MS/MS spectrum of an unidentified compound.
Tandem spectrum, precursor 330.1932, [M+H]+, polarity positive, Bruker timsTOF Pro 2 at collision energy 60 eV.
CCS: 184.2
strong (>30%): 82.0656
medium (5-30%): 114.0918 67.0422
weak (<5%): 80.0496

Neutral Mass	329.1852
Fragments	114.0918 C6H12NO+, 82.0656 C5H8N+, 67.0422 C4H5N+
Formula	C17H23N5O2
Rdbe	9
Smiles	COC1CC(C(=O)N2CCN(c3ccc(C#N)nc3)CC2)N(C)C1
